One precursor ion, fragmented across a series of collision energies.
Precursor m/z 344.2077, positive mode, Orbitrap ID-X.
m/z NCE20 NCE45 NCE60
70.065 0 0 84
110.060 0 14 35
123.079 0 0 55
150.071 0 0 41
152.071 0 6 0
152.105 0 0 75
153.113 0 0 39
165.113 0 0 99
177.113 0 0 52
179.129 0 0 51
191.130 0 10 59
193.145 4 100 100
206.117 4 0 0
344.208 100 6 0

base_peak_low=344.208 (C18H26N5O2+); base_peak_high=193.145 (C10H17N4+)
adduct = [M+H]+
fragments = 193.145 C10H17N4+, 179.129 C9H15N4+, 177.113 C9H13N4+, 165.113 C8H13N4+, 153.113 C7H13N4+, 152.105 C7H12N4+, 123.079 C6H9N3+, 110.060 C6H8NO+
formula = C18H25N5O2
smiles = Cc1noc(C)c1CCC(=O)N1CCC(c2nc(C3CC3)n[nH]2)CC1
name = 1-[4-(5-CYCLOPROPYL-4H-1,2,4-TRIAZOL-3-YL)PIPERIDIN-1-YL]-3-(3,5-DIMETHYL-1,2-OXAZOL-4-YL)PROPAN-1-ONE
